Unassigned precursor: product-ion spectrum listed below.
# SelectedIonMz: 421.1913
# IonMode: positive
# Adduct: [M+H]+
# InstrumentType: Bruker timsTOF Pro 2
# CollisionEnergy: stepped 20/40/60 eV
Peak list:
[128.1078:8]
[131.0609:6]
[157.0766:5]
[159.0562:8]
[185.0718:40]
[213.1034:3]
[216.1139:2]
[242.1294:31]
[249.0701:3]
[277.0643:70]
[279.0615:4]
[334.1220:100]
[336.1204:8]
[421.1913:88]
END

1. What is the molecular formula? C20H28N4O4S
2. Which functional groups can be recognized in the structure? amide, tertiary amine, benzene ring, morpholine, imidazole
3. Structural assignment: Cc1nc2cc(C(=O)NC(C)CN3CCOCC3)ccc2n1C1CCS(=O)(=O)C1
